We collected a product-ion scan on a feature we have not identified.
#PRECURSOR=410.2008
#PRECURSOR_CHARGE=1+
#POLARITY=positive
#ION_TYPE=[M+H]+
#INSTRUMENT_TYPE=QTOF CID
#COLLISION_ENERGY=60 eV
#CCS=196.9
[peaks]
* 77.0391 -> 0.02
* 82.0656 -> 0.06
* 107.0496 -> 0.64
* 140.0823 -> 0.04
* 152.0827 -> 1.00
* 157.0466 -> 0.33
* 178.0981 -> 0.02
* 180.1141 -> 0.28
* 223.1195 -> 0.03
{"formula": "C19H25F2N5O3", "smiles": "CN(Cc1ccc(OC(F)F)cc1)C(=O)NCCCn1nc2n(c1=O)CCCC2"}
